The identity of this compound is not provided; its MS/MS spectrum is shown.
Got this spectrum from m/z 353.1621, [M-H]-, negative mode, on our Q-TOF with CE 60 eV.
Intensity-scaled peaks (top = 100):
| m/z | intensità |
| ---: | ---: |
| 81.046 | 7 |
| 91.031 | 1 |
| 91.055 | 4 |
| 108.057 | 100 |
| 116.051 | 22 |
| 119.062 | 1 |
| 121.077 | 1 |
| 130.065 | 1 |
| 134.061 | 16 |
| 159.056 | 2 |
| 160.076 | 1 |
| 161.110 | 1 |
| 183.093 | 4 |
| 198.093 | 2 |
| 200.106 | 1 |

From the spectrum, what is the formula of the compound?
C19H22N4O3
Translate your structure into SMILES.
Cc1ccc(C(=O)NC2CC(C(=O)O)CC2n2cc(C3CC3)nn2)cc1
Known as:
(3S,4R)-3-(4-cyclopropyl-1H-1,2,3-triazol-1-yl)-4-(4-methylbenzamido)cyclopentane-1-carboxylic acid
